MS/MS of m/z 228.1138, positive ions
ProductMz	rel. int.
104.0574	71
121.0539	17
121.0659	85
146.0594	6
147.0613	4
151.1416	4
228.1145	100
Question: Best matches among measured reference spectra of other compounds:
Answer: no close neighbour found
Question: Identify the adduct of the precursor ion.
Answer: [M+H-H2O]+
Question: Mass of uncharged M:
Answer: 245.1164
Question: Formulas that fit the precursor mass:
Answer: C13H15N3O2 (+2.7 ppm), C12H20ClNO2 (-4.8 ppm), C10H19ClF3N (+5.2 ppm), C7H17F2N3O4 (-6.6 ppm), C8H15F4N3O (+8.0 ppm); 10 CHNOPSFCl formulas within 10 ppm
Question: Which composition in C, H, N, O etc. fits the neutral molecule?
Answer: C13H15N3O2
Question: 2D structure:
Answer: Cc1cccc(OCC(=O)Nc2cc(C)n[nH]2)c1
Question: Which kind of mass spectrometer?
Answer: Bruker timsTOF Pro 2
Question: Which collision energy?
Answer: 20/40/60 eV combined
Question: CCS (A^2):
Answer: 149.7
